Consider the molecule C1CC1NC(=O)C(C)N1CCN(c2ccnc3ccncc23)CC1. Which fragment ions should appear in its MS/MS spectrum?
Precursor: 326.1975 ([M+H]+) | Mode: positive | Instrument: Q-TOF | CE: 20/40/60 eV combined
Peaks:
326.198 : 100; 241.145 : 42; 172.088 : 34; 158.072 : 26; 144.069 : 15; 131.061 : 15; 170.072 : 12; 145.075 : 10; 184.087 : 10; 157.066 : 8; 130.053 : 5; 84.081 : 5; 212.106 : 4; 198.103 : 4; 213.113 : 3; 215.129 : 3
